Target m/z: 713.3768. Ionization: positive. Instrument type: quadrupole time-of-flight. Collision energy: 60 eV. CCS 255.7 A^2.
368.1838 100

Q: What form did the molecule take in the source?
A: [2M+Na]+
Q: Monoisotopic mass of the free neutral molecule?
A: 345.1940
Q: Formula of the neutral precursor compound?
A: C20H27NO4
Q: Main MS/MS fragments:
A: 368.1838 C20H27NNaO4+
Q: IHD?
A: 8
